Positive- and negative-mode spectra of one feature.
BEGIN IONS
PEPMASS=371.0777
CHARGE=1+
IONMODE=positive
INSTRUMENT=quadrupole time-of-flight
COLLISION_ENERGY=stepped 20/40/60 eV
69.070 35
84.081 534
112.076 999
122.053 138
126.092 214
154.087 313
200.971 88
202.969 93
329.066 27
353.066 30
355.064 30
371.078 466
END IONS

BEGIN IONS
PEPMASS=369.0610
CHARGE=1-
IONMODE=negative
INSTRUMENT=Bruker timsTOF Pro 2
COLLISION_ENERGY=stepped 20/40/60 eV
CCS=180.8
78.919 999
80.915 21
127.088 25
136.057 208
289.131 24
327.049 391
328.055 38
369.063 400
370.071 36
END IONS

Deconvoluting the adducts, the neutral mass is 370.0704 from 371.0777 as [M+H]+; 370.0683 from 369.0610 as [M-H]-.
Formula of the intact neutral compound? C16H20BrFN2O2. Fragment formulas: from the [M+H]+ precursor, 154.087 C8H12NO2+; 126.092 C7H12NO+; 122.053 C8H7F+; 112.076 C6H10NO+; 84.081 C5H10N+. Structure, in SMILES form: CC(=O)N1CCCC(C(=O)NCCc2ccc(F)c(Br)c2)C1.
